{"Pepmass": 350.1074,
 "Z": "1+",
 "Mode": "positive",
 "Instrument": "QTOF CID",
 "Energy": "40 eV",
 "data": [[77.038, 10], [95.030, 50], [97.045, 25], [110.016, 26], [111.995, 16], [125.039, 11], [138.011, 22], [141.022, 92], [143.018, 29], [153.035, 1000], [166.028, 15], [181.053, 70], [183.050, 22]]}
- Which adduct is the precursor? [M+H]+
- what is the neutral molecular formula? C17H17ClFN3O2
- Give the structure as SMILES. COc1ccc(F)cc1C(=O)NC1CCN(c2ncccc2Cl)C1
